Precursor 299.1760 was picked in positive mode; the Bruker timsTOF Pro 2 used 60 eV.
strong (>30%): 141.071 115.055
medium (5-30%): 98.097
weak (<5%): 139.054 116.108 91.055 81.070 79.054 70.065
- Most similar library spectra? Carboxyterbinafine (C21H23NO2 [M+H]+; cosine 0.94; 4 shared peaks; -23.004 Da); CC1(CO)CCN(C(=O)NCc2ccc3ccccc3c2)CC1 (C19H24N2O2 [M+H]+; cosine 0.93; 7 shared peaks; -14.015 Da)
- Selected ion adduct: [M+H]+
- Monoisotopic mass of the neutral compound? 298.1681
- Formula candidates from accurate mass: C11H22N8S (-0.3 ppm), C15H23FN2O3 (-1.8 ppm), C18H22N2O2 (+2.0 ppm), C13H28FO4P (-7.4 ppm); 24 CHNOPSFCl formulas within 10 ppm
- Elemental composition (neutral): C18H22N2O2
- Substructure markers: 91.055 = benzyl/tropylium
- Output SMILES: O=C(NCc1ccc2ccccc2c1)N1CCCC(CO)C1
